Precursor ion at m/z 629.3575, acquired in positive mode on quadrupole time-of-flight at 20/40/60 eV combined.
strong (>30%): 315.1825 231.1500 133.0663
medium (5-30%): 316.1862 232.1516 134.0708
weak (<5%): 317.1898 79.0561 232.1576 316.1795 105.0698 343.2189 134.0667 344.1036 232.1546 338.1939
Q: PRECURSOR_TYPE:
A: [2M+H]+
Q: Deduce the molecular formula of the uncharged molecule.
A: C17H22N4O2
Q: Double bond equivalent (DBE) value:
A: 9
Q: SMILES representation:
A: Cc1cc(C)cc(C(=O)N2CCN(Cc3nc(C)no3)CC2)c1
